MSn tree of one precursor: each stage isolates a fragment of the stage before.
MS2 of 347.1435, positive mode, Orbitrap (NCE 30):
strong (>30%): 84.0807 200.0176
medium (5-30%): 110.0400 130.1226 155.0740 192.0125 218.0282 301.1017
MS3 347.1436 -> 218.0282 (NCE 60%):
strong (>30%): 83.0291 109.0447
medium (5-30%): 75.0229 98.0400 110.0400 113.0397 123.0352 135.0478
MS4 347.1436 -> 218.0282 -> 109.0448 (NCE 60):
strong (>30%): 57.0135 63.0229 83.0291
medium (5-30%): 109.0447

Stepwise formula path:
C15H24FN2O4S+ -(C7H15NO)-> C8H9FNO3S+ -(CH3NO3S)-> C7H6F+
State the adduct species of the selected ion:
[M+H]+
Which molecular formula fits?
C15H23FN2O4S
Write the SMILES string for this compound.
CCOC1CCCN(S(=O)(=O)c2cc(F)ccc2NCCO)C1
